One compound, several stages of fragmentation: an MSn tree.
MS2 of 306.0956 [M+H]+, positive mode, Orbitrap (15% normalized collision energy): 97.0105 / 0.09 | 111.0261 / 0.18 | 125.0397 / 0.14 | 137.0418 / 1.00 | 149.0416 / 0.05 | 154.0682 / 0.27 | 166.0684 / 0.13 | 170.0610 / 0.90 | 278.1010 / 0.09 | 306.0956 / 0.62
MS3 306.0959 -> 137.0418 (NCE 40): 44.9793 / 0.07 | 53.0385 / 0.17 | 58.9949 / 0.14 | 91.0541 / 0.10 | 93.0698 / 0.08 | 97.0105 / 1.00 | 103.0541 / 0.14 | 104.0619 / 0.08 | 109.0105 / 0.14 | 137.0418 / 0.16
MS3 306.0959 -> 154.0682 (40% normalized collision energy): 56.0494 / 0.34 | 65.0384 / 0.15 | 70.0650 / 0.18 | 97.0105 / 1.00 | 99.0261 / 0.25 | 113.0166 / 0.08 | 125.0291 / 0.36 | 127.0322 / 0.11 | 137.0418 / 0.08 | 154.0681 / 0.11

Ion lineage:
C16H17FNO2S+ -(C8H8FNO2)-> C8H9S+
C16H17FNO2S+ -(C8H5FO2)-> C8H12NS+
Give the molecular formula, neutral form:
C16H16FNO2S
Enter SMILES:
O=C(COc1ccccc1F)NCC1(c2cccs2)CC1
